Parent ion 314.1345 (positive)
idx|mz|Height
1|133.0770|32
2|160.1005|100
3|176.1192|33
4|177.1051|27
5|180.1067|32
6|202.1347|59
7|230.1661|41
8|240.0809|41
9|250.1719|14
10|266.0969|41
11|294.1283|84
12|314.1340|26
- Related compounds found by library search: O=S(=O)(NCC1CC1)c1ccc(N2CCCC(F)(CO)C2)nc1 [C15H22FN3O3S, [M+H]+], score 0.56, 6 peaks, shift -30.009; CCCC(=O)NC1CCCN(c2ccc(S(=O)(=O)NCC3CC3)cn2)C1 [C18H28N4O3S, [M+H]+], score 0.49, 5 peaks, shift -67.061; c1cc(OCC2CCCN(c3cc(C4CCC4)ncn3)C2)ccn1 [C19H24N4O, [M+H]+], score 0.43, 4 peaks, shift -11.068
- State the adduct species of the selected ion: [M+H]+
- Which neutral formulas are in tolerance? C11H21F2N3O3S (+0.2 ppm), C12H25FNO3PS (-1.5 ppm), C19H17F2NO (-1.9 ppm), C14H17F6N (+2.3 ppm), C14H20FN3O2S (+3.8 ppm); 36 CHNOPSFCl formulas within 10 ppm
- Empirical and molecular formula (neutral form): C14H20FN3O2S
- Interpreted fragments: 294.1283 C14H20N3O2S+; 266.0969 C12H16N3O2S+; 240.0809 C10H14N3O2S+
- Neutral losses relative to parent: FH (hydrogen fluoride) to 294.1283
- Resolved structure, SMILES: O=S(=O)(c1ccnc(N2CCCC(F)C2)c1)N1CCCC1
- Instrument: Bruker timsTOF Pro 2
- Energy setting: 40 eV
